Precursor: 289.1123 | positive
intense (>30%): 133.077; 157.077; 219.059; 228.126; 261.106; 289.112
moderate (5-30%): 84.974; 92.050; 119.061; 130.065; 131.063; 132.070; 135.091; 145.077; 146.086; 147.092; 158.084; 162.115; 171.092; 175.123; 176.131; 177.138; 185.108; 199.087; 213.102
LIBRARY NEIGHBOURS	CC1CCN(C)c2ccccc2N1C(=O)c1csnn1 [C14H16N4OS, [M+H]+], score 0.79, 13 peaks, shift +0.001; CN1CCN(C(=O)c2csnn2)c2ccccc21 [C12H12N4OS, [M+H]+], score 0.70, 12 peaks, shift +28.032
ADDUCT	[M+H]+
FORMULA	C14H16N4OS
SMILES	CC1CN(C)c2ccccc2N(C(=O)c2csnn2)C1
INSTRUMENT	Bruker timsTOF Pro 2
COLLISION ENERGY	stepped 20/40/60 eV
CCS	159.1
